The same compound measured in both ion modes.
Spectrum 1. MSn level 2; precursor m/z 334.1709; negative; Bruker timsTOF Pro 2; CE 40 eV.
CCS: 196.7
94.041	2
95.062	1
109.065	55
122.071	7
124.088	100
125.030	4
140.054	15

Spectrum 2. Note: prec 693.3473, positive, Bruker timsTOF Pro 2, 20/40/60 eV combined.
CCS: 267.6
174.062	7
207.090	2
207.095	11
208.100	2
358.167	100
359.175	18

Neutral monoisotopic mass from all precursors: 335.1782 from 334.1709 as [M-H]-, 335.1790 from 693.3473 as [2M+Na]+.
Proposed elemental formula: C16H25N5OS
Fragment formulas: from the [M-H]- precursor, 140.054 C7H10NS-; 125.030 C6H7NS-; 124.088 C6H10N3-; 122.071 C6H8N3-
Name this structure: 1-[1-(4-tert-butyl-1,3-thiazol-2-yl)ethyl]-3-(3-ethyl-1-methyl-1H-pyrazol-5-yl)urea
Identify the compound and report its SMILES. CCc1cc(NC(=O)NC(C)c2nc(C(C)(C)C)cs2)n(C)n1
